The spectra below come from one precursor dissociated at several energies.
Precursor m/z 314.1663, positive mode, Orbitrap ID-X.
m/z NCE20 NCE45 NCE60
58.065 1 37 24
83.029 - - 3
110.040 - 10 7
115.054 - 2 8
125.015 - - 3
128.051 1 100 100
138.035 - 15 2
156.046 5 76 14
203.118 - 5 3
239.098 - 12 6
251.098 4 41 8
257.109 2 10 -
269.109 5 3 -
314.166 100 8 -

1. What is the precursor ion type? [M+H]+
2. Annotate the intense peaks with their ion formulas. 251.098 C16H12FN2+; 239.098 C15H12FN2+; 138.035 C7H5FNO+; 58.065 C3H8N+
3. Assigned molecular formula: C18H20FN3O
4. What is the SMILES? N(C(=O)c1ccc(F)c(C)n1)c1cccc2c1CCN(CC)C2
